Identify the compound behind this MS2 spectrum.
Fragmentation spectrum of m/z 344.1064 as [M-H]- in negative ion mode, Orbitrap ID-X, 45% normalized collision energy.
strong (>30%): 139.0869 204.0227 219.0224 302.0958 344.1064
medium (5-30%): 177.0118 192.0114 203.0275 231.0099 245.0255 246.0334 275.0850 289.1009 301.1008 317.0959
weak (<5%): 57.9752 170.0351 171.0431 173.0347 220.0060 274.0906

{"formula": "C17H19N3O3S", "smiles": "CCC(CC)C(=O)Nc1nc(-c2ccc3c(c2)NC(=O)CO3)cs1"}
